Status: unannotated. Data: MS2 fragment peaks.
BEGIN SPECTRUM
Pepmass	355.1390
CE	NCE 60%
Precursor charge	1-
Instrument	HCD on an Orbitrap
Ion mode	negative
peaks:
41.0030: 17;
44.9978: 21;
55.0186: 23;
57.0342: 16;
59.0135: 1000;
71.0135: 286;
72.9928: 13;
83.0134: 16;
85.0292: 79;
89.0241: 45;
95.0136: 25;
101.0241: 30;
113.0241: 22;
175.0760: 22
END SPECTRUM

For [M-H]- the neutral molecule weighs 355.1390 + 1.0073 = 356.1463.
There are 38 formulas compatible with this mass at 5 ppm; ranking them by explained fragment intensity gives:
C18H25FO4S +1.5 ppm, 100%
C11H17FN10O3 -1.8 ppm, 100%
C17H24O8 -2.4 ppm, 100%
C21H24O3S +4.7 ppm, 100%
C18H28O3S2 -4.8 ppm, 100%
Result: C17H24O8 (-2.4 ppm, RDBE 6). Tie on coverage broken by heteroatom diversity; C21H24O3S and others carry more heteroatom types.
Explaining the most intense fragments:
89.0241 C3H5O3-, loss of C14H18O5
85.0292 C4H5O2-, loss of C13H18O6
71.0135 C3H3O2-, loss of C14H20O6
59.0135 C2H3O2-, loss of C15H20O6; acetate or sugar cross-ring ion
Each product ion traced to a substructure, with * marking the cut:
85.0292 *CC(*)CC(=O)O
71.0135 *C(*)CC(=O)O
59.0135 *CC(=O)O
What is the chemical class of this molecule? Fatty acyl glycosides
So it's O=C(O)CC(CCc1ccccc1)OC1OC(CO)C(O)C(O)C1O, which fits C17H24O8.
